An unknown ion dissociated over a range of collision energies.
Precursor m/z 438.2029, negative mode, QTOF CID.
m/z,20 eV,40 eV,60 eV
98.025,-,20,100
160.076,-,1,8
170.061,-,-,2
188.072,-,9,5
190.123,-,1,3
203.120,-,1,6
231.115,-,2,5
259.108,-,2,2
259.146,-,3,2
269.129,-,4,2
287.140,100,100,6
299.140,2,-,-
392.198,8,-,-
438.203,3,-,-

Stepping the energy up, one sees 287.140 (C16H19N2O3-) lose its lead to 98.025 (C4H4NO2-).
Ion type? [M+HCOO]-. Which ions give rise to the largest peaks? 287.140 C16H19N2O3-, 98.025 C4H4NO2-. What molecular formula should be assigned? C23H27N3O3. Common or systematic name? N-({3-[(butan-2-yl)carbamoyl]phenyl}methyl)-5-oxo-1-phenylpyrrolidine-3-carboxamide. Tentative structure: CCC(C)NC(=O)c1cccc(CNC(=O)C2CC(=O)N(c3ccccc3)C2)c1.
